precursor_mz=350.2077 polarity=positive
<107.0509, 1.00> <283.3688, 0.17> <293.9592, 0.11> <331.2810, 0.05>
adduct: [M+H]+
neutral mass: 349.2002
formula: C18H27N3O4
precursor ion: C18H28N3O4+
smiles: CCOc1ccc(C(COC)NC(=O)NC2CCC(=O)N(C)C2)cc1
name: 3-[1-(4-ethoxyphenyl)-2-methoxyethyl]-1-(1-methyl-6-oxopiperidin-3-yl)urea
instrument: Bruker timsTOF Pro 2
collision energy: 60 eV
ccs: 205.4
